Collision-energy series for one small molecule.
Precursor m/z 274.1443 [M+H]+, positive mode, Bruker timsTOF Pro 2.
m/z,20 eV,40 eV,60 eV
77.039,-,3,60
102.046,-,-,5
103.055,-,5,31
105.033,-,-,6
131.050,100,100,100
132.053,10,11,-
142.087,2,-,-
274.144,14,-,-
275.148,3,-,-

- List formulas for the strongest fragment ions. 131.050 C9H7O+; 103.055 C8H7+; 77.039 C6H5+
- Determine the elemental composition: C16H19NO3
- Inferred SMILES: CC1(C(=O)O)CCN(Cc2cc3ccccc3o2)CC1
- Structure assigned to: 1-[(1-benzofuran-2-yl)methyl]-4-methylpiperidine-4-carboxylic acid
